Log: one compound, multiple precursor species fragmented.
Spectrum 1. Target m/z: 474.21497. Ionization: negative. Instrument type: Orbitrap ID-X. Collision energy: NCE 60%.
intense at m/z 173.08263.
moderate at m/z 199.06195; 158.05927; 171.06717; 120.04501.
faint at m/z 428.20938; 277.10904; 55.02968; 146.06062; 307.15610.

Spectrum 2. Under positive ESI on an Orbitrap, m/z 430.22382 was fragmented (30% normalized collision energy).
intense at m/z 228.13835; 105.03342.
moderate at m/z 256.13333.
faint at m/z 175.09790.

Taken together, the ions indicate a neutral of 429.2168 from 474.21497 as [M+HCOO]-, 429.2165 from 430.22382 as [M+H]+.
Q: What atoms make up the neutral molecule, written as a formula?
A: C25H27N5O2
Q: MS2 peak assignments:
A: from the [M+HCOO]- precursor, 199.06195 C10H7N4O-, 173.08263 C9H9N4-, 171.06717 C9H7N4-, 158.05927 C8H6N4-, 120.04501 C7H6NO-
Q: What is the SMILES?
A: Cn1cnnc1-c1cccc(NC(=O)C2CC3CCCCC3N2C(=O)c2ccccc2)c1
